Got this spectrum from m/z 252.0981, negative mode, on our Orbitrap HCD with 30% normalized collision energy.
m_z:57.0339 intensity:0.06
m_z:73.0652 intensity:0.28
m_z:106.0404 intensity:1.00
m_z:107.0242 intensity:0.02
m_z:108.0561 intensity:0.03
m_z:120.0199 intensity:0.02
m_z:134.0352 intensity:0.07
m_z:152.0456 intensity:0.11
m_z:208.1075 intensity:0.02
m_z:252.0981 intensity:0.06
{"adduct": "[M-H]-", "neutral_mass": "253.1063", "formula": "C11H15N3O4", "fragments": "152.0456 C6H6N3O2-, 106.0404 C5H4N3-, 73.0652 C4H9O-", "name": "(R)-5-(TERT-BUTOXYCARBONYL)-2,4,5,6-TETRAHYDROPYRROLO[3,4-C]PYRAZOLE-4-CARBOXYLIC ACID", "smiles": "C(=O)(OC(C)(C)C)N1Cc2[nH]ncc2C1C(=O)O"}
